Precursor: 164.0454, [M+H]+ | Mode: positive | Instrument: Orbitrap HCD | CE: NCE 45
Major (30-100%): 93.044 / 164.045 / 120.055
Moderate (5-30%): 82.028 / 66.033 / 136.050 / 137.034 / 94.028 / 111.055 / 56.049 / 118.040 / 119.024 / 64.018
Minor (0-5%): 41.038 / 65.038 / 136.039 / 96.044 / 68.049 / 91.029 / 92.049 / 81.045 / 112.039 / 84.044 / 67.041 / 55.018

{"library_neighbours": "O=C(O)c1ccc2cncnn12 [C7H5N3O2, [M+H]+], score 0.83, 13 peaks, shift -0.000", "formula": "C7H5N3O2", "neutral_losses": "CO (carbon monoxide) to 136.050, CO2 (carbon dioxide) to 120.055, CH2O2 (formic acid (or H2O + CO)) to 118.040", "groups": "carboxylic acid; pyridine", "smiles": "O=C(O)c1cccc2nncn12", "name": "[1,2,4]TRIAZOLO[4,3-A]PYRIDINE-5-CARBOXYLIC ACID"}
